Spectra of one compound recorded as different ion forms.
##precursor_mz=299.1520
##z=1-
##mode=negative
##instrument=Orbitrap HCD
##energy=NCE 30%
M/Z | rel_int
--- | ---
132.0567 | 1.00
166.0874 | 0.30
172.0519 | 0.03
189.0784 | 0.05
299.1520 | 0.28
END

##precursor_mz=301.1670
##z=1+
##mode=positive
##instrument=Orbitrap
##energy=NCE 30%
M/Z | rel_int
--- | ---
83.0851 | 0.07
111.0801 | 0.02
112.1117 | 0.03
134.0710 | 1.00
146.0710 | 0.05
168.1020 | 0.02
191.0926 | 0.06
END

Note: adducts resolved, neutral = 300.1593 from 299.1520 as [M-H]-, 300.1597 from 301.1670 as [M+H]+.
{"formula": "C16H20N4O2", "fragments": "from the [M+H]+ precursor, 191.0926 C9H11N4O+; 146.0710 C8H8N3+; 134.0710 C7H8N3+; 83.0851 C6H11+", "smiles": "O=C(CNC(=O)C1CCCCC1)Nc1nc2ccccc2[nH]1"}
